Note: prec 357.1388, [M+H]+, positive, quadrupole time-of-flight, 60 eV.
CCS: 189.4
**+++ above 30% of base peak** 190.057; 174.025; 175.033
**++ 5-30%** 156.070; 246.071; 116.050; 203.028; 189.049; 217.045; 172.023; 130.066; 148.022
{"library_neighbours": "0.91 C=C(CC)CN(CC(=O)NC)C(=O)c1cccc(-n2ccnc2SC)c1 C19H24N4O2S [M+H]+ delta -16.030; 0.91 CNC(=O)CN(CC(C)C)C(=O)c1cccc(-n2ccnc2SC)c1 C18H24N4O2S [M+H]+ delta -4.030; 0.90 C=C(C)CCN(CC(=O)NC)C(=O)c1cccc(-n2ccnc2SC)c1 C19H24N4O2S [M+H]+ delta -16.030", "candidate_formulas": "C15H27ClFO4P (-1.2 ppm), C18H26ClO3P (+2.0 ppm), C18H20N4O2S (+2.3 ppm); 85 CHNOPSFCl formulas within 10 ppm", "formula": "C18H20N4O2S", "smiles": "CC#CCN(CC(=O)NC)C(=O)c1cccc(-n2ccnc2SC)c1"}
